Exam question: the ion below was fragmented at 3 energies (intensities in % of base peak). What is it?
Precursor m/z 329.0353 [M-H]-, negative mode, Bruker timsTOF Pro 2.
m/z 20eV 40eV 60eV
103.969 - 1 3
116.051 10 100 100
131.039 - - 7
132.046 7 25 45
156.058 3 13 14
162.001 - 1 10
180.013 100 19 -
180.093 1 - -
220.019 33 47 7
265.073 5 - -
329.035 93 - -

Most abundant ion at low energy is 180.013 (C8H6NO2S-); at high energy it is 116.051 (C8H6N-).
{"fragments": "220.019 C9H6N3O2S-, 180.013 C8H6NO2S-, 162.001 C8H4NOS-, 116.051 C8H6N-", "formula": "C14H10N4O4S", "smiles": "c1(C#N)ccc(S(=O)(=O)Nc2nnc(-c3ccco3)o2)c(C)c1", "name": "4-cyano-N-[5-(furan-2-yl)-1,3,4-oxadiazol-2-yl]-2-methylbenzene-1-sulfonamide"}
